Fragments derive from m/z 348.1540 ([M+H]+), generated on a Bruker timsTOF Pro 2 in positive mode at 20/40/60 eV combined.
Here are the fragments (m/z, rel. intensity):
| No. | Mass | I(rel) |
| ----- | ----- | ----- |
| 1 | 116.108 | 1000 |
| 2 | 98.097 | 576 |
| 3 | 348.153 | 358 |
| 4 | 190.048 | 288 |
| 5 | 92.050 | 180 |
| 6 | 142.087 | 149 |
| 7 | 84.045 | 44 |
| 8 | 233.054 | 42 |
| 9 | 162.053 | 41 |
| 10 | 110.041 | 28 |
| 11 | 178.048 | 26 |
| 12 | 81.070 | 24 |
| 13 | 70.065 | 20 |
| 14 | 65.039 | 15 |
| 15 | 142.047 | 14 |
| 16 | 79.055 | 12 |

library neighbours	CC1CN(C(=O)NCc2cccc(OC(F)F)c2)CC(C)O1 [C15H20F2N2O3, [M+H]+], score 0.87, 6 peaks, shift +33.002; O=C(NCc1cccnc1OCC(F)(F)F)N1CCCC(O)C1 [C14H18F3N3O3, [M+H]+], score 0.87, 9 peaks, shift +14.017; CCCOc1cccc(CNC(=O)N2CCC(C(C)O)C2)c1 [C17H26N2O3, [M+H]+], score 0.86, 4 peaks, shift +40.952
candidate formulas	C15H20F3N3O3 (+3.0 ppm), C12H25Cl2F2N5 (+3.5 ppm), C10H27ClN5O4P (-6.3 ppm), C12H21N5O7 (+7.6 ppm); 61 CHNOPSFCl formulas within 10 ppm
formula	C15H20F3N3O3
name	2,6-dimethyl-N-{[2-(2,2,2-trifluoroethoxy)pyridin-3-yl]methyl}morpholine-4-carboxamide
smiles	O1C(C)CN(C(=O)NCc2cccnc2OCC(F)(F)F)CC1C
